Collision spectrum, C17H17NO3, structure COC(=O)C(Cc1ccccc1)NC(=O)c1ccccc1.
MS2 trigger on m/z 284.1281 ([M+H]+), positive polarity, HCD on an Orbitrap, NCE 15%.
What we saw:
105.0336 67 C7H5O+
224.1077 100 C15H14NO+
252.1025 17 C16H14NO2+
284.1290 15 C17H18NO3+
